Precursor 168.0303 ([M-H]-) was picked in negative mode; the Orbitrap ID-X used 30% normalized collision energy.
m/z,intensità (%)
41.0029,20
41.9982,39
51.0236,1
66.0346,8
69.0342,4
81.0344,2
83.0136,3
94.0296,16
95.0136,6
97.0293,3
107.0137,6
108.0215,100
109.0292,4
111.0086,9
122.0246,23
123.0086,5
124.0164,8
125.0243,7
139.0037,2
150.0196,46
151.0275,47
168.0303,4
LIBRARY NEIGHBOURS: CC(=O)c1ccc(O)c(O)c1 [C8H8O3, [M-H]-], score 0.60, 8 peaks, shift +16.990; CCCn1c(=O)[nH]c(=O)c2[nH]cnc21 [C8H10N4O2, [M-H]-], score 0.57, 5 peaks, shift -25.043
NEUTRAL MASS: 169.0375
CANDIDATE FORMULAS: C7H7NO4 (+0.4 ppm), C5H9F2NOS (+1.7 ppm)
FORMULA: C7H7NO4
FRAGMENTS: 151.0275 C7H5NO3-, 150.0196 C7H4NO3-, 122.0246 C6H4NO2-, 109.0292 C6H5O2-, 108.0215 C6H4O2-, 107.0137 C6H3O2-, 41.9982 CNO-
CLASS: Benzenoids > Benzene and substituted derivatives > Benzoic acids and derivatives
SMILES: O=C(NO)c1ccc(O)c(O)c1
NAME: Didox
